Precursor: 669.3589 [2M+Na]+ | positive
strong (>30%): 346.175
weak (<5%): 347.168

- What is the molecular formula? C16H25N3O4
- What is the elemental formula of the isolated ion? C32H50N6NaO8+
- MS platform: Bruker timsTOF Pro 2
- Collision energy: 60 eV
- Collision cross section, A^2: 250.4
